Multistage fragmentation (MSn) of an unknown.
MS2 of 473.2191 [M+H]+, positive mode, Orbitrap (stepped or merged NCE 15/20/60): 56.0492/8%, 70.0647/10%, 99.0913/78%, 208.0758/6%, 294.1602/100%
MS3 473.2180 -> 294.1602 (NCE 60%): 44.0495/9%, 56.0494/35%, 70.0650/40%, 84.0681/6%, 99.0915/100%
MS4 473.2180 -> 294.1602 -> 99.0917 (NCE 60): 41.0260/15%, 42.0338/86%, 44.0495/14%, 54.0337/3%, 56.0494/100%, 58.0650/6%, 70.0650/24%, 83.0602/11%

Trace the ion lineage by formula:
C27H29N4O4+ -(C9H9NO3)-> C18H20N3O+ -(C13H9NO)-> C5H11N2+
Q: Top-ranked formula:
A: C27H28N4O4
Q: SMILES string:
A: COc1cc(OC)ccc1NC(=O)N1CCN(Cc2nc3cc(-c4ccccc4)ccc3o2)CC1
Q: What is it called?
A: N-(2,4-dimethoxyphenyl)-4-[(5-phenyl-1,3-benzoxazol-2-yl)methyl]piperazine-1-carboxamide
